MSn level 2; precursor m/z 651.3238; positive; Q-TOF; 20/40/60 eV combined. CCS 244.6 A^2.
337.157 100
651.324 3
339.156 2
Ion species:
[2M+Na]+
What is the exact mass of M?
314.1664
Based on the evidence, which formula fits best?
C15H26N2O3S
Precursor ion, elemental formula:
C30H52N4NaO6S2+
Total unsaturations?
4
Which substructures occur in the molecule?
amide, sulfonamide, pyrrolidine
Candidate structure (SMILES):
O=C(CN1CCCS1(=O)=O)N1CCCC1C1CCCCC1
Common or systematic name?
2-[2-(2-cyclohexylpyrrolidin-1-yl)-2-oxoethyl]-1lambda6,2-thiazolidine-1,1-dione
